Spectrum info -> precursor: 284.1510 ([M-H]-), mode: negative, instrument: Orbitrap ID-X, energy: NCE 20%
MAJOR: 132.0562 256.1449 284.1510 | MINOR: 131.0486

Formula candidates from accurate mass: C11H24FNO6 (-1.7 ppm), C14H23NO5 (+2.3 ppm), C15H19N5O (-2.4 ppm), C12H25F2NO2S (+3.1 ppm), C7H21ClFN9 (-3.4 ppm); 7 CHNOPSFCl formulas within 5 ppm
Elemental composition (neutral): C15H19N5O
Q: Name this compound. 2-CYCLOHEXYL-N-[3-(1H-1,2,3,4-TETRAAZOL-1-YL)PHENYL]ACETAMIDE
Best-matching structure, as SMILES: O=C(CC1CCCCC1)Nc1cccc(-n2cnnn2)c1
